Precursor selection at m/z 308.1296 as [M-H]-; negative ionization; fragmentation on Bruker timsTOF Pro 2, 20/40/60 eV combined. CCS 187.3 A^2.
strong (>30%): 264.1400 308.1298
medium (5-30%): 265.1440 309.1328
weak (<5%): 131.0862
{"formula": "C19H19NO3", "name": "4-(3-phenylpiperidine-1-carbonyl)benzoic acid", "smiles": "O=C(O)c1ccc(C(=O)N2CCCC(c3ccccc3)C2)cc1"}
